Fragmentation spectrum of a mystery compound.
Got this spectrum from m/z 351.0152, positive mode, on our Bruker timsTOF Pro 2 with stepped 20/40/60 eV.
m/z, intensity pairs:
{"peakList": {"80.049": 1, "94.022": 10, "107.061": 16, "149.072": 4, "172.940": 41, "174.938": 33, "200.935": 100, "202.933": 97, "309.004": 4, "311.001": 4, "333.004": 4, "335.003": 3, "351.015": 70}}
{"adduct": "[M+H]+", "formula": "C15H12BrFN2O2", "smiles": "CC(=O)Nc1ccc(NC(=O)c2ccc(F)cc2Br)cc1", "name": "2-bromo-N-(4-acetamidophenyl)-4-fluorobenzamide"}
